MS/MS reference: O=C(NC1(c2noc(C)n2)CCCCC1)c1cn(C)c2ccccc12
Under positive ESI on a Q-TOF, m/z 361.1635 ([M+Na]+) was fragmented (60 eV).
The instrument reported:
**+++ (over 30%)** 130.064,158.061
**++ (5 to 30%)** 89.039
**+ (up to 5%)** 262.154
